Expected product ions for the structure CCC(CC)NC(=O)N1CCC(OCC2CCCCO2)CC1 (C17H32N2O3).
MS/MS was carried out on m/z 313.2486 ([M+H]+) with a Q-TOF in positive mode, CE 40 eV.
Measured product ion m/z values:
79.055:28 81.071:106 82.066:25 84.082:999 99.081:50 110.061:67 128.071:23
